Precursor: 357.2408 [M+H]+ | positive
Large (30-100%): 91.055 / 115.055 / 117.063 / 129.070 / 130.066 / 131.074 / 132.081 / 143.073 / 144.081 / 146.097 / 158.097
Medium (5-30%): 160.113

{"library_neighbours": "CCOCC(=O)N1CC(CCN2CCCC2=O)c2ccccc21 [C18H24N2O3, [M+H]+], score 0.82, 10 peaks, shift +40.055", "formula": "C19H28N6O", "fragments": "158.097 C11H12N+, 144.081 C10H10N+, 143.073 C10H9N+, 132.081 C9H10N+, 131.074 C9H9N+, 130.066 C9H8N+, 115.055 C9H7+, 91.055 C7H7+", "diagnostic_ions": "91.055 = benzyl/tropylium", "smiles": "CN1CCC(NCc2nnnn2CC2CCOCC2)C1c1ccccc1", "instrument": "Bruker timsTOF Pro 2", "collision_energy": "60 eV", "ccs": "190.6"}
